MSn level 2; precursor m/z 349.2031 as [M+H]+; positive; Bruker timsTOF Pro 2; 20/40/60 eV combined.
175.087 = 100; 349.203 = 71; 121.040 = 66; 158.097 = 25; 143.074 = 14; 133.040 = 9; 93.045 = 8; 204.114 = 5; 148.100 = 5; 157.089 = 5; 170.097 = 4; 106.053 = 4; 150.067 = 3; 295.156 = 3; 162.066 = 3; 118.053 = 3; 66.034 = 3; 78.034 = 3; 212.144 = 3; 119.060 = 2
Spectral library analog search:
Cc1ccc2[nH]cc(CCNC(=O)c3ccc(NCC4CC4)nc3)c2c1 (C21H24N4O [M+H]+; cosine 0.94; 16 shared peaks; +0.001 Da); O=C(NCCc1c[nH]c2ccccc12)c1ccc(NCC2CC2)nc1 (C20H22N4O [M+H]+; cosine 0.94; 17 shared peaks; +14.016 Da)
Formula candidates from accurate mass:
C10H27ClF2N8O (-1.8 ppm), C21H24N4O (+2.3 ppm), C16H30FN2O3P (-5.7 ppm), C17H30ClFN2O2 (-6.2 ppm), C15H29ClN4O3 (+8.6 ppm); 33 CHNOPSFCl formulas within 10 ppm
Molecular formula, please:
C21H24N4O
Functional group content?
amide, benzene ring, pyridine, indole
Structure, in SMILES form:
Cc1cccc2c(CCNC(=O)c3ccc(NCC4CC4)nc3)c[nH]c12
Compound:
6-[(cyclopropylmethyl)amino]-N-[2-(7-methyl-1H-indol-3-yl)ethyl]pyridine-3-carboxamide
